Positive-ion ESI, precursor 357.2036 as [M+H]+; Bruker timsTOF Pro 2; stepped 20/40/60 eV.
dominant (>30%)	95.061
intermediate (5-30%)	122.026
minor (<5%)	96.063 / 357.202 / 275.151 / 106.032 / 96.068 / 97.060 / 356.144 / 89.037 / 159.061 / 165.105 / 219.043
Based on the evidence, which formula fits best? C18H24N6O2
Major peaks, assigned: 106.032 C6H4NO+; 95.061 C5H7N2+
Substructure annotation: amide; tertiary amine; pyridine; pyrazole
Putative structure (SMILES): C1CCN(C(=O)c2ccc(C(=O)NC)nc2)CCN1Cc1cnn(C)c1
